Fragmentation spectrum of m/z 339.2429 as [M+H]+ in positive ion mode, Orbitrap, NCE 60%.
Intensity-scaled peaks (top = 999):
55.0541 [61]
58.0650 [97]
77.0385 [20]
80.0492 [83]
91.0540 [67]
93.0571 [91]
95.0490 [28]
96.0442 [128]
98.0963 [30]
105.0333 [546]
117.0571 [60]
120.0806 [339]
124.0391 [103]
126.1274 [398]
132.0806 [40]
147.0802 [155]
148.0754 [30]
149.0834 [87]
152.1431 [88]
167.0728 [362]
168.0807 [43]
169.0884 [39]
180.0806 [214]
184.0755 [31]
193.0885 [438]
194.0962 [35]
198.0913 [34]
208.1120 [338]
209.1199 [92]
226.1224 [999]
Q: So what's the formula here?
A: C22H30N2O
Q: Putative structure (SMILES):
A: CC1CCCC(C)N1CCCC(O)(c1ccccc1)c1ccccn1
Q: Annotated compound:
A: Pirmenol
